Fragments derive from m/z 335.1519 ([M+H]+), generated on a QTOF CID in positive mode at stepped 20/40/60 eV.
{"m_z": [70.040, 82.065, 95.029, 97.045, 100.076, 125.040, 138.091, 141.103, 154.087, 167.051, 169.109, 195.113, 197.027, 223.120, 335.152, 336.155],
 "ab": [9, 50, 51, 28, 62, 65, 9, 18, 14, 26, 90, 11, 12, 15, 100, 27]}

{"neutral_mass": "334.1441", "precursor_ion": "C16H20FN4O3+", "fragments": "169.109 C7H13N4O+; 125.040 C7H6FO+; 100.076 C5H10NO+; 95.029 C6H4F+; 82.065 C5H8N+", "formula": "C16H19FN4O3", "rdbe": "9", "groups": "amide, alcohol, benzene ring, pyrrolidine, aryl fluoride", "smiles": "O=C(CCOc1ccc(F)cc1)N1CCC(O)(Cn2ccnn2)C1", "name": "3-(4-fluorophenoxy)-1-{3-hydroxy-3-[(1H-1,2,3-triazol-1-yl)methyl]pyrrolidin-1-yl}propan-1-one"}
